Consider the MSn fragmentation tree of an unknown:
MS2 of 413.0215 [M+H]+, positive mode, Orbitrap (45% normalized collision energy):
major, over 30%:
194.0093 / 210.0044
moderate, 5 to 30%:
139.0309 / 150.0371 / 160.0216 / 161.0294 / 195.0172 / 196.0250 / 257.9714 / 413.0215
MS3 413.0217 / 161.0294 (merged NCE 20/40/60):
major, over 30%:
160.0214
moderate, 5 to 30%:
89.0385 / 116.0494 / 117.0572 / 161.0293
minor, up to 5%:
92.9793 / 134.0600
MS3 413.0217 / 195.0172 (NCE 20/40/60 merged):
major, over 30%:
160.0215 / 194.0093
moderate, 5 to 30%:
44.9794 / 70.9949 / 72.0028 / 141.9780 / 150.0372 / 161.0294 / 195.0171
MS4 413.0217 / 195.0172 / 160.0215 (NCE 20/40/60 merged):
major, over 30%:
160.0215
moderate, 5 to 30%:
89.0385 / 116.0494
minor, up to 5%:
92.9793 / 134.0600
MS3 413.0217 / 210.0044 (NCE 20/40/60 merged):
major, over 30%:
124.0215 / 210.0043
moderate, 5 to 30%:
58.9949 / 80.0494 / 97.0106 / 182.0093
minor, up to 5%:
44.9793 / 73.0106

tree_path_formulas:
C17H18ClN2O2S3+, minus C8H9ClNO2S gives C9H9NS2+, minus H3S gives C9H6NS+
formula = C17H17ClN2O2S3
smiles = Cc1csc(-c2cc(S(=O)(=O)NCCc3ccc(Cl)cc3)c(C)s2)n1
